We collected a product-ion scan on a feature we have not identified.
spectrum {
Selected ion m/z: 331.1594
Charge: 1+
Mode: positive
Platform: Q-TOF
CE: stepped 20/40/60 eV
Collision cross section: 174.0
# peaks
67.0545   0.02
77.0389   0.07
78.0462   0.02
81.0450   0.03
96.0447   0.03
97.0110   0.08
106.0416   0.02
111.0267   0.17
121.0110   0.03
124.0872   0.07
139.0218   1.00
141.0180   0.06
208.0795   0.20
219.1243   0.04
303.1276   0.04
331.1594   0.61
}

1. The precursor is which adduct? [M+H]+
2. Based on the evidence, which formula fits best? C17H22N4OS
3. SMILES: CCc1ccsc1C(=O)N1CCC(N(C)Cc2ncccn2)C1
4. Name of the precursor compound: 1-(3-ethylthiophene-2-carbonyl)-N-methyl-N-[(pyrimidin-2-yl)methyl]pyrrolidin-3-amine
